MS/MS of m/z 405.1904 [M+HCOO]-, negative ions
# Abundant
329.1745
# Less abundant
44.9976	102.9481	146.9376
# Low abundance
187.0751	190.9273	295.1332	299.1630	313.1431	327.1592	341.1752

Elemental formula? C21H28O5. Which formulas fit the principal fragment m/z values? 329.1745 C20H25O4-; 313.1431 C19H21O4-; 295.1332 C19H19O3-; 187.0751 C12H11O2-. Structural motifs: ketone, alcohol, steroid-type tetracycle. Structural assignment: CC12C=CC(=O)C=C1CCC1C2C(O)CC2(C)C1CCC2(O)C(=O)CO. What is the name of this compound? prednisolone. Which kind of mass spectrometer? Orbitrap ID-X. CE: NCE 30.
